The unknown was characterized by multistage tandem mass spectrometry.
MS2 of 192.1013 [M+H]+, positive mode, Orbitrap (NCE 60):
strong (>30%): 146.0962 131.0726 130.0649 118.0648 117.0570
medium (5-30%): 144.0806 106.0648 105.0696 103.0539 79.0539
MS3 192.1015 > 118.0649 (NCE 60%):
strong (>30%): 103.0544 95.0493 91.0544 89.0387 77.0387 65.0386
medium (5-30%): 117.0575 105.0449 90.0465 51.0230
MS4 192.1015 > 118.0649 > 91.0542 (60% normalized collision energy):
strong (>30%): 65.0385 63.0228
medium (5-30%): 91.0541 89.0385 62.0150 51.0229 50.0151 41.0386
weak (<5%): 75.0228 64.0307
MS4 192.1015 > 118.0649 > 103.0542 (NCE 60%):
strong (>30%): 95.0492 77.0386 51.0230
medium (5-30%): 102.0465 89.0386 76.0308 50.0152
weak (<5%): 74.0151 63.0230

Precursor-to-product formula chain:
C11H14NO2+ -(C3H6O2)-> C8H8N+ -(CHN)-> C7H7+
C11H14NO2+ -(C3H6O2)-> C8H8N+ -(HN)-> C8H7+
Determine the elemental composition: C11H13NO2. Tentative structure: OC(=O)C1CC(C)Nc2ccccc21. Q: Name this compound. 2-methyl-1,2,3,4-tetrahydroquinoline-4-carboxylic acid.
